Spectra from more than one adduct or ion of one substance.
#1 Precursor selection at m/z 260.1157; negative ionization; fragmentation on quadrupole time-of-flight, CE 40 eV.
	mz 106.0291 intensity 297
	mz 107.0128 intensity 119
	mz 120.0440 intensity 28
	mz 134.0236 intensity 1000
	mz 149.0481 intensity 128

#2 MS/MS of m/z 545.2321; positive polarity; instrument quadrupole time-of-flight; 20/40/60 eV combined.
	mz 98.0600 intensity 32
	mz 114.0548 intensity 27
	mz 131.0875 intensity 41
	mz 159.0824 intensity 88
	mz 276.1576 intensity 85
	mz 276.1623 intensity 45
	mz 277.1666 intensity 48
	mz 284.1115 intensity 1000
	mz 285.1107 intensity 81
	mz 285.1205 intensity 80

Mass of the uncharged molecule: 261.1230 from 260.1157 as [M-H]-, 261.1214 from 545.2321 as [2M+Na]+.
Give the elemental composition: C12H15N5O2
Major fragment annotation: from the [2M+Na]+ precursor, 284.1115 C12H15N5NaO2+, 98.0600 C5H8NO+
Connectivity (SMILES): Cn1cnc2c(C(=O)NC3CC3(C)C)n[nH]c2c1=O
